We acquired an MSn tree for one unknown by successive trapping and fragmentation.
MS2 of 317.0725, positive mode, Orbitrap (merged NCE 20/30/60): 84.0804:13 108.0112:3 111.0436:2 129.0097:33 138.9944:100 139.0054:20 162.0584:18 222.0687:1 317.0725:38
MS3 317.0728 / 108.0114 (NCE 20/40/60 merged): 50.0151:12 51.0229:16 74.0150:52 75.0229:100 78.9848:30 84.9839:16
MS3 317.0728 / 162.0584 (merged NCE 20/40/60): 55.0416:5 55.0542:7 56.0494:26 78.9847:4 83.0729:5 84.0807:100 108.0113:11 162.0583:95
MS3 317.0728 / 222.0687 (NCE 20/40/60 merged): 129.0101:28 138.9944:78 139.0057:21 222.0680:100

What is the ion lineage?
C13H18ClN2O3S+, minus C11H12ClNO gives C2H6NO2S+
C13H18ClN2O3S+, minus C7H6ClNO gives C6H12NO2S+
C13H18ClN2O3S+, minus CH5NO2S gives C12H13ClNO+
Precursor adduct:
[M+H]+
Which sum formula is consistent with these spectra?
C13H17ClN2O3S
Inferred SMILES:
CS(=O)(=O)N1CCCC(NC(=O)c2cccc(Cl)c2)C1
